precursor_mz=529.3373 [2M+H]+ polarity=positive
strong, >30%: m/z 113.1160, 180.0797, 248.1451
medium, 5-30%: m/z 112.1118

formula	C15H21FN2O
precursor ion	C30H43F2N4O2+
smiles	CC(N)C1CCCN(C(=O)Cc2cccc(F)c2)C1
name	1-[3-(1-aminoethyl)piperidin-1-yl]-2-(3-fluorophenyl)ethan-1-one
instrument	Bruker timsTOF Pro 2
collision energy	60 eV
ccs	221.8
